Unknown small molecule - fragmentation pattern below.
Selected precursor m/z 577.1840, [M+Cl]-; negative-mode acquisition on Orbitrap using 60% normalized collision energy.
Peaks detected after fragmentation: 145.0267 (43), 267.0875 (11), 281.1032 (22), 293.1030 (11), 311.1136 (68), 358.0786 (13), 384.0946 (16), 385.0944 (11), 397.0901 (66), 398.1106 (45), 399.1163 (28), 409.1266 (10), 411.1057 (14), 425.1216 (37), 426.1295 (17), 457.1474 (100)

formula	C28H29F3N4O4
class	Pyridines and derivatives / Bipyridines and oligopyridines
smiles	Cc1ncc(NC(=O)c2cccc(C(F)(F)F)c2)cc1-c1cnc(OC2CCOCC2)c(N2CCOCC2)c1
